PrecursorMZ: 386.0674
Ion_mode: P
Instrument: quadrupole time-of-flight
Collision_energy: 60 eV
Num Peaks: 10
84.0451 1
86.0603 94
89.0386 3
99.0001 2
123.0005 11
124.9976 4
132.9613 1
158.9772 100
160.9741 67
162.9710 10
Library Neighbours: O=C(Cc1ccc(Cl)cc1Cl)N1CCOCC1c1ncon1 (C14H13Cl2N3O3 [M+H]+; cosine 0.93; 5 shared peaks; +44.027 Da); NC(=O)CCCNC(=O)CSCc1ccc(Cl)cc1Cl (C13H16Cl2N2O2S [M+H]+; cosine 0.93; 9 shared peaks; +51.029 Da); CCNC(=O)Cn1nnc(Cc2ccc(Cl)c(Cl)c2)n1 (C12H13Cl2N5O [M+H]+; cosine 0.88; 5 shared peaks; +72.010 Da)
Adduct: [M+H]+
Neutral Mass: 385.0596
Formula: C16H17Cl2N3O4
Fragments: 158.9772 C7H5Cl2+, 123.0005 C7H4Cl+, 89.0386 C7H5+, 86.0603 C4H8NO+
Smiles: COCc1nc(C2COCCN2C(=O)Cc2c(Cl)cccc2Cl)no1
Name: 2-(2,6-dichlorophenyl)-1-{3-[5-(methoxymethyl)-1,2,4-oxadiazol-3-yl]morpholin-4-yl}ethan-1-one
